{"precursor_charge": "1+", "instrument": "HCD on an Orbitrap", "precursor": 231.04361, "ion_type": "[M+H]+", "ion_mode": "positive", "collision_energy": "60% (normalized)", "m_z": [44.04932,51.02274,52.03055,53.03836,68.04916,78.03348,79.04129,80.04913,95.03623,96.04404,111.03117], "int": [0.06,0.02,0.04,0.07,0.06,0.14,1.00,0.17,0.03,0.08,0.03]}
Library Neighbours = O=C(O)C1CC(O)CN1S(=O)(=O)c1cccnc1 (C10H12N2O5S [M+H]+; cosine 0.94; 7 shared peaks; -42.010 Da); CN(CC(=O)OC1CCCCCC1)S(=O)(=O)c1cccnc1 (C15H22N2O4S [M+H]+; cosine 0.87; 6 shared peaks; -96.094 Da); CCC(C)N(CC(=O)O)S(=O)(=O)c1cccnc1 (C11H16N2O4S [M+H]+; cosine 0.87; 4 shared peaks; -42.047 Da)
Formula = C8H10N2O4S
Precursor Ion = C8H11N2O4S+
Smiles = CN(CC(=O)O)S(=O)(=O)c1cccnc1
Name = 2-(N-methylpyridine-3-sulfonamido)acetic acid
